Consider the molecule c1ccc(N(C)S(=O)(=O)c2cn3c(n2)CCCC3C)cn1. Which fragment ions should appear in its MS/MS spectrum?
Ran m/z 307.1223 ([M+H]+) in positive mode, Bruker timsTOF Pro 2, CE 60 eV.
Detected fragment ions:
69.070, 0.03
78.034, 0.03
79.041, 0.16
79.054, 0.03
80.049, 0.08
96.081, 0.12
107.060, 1.00
136.100, 0.06
CCS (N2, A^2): 172.1
